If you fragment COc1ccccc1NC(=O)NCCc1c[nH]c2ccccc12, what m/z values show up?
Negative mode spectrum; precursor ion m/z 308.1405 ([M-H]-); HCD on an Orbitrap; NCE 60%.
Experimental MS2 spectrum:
107.0377   1000; 159.0930   478; 41.9982   298; 129.0586   56; 122.0613   22
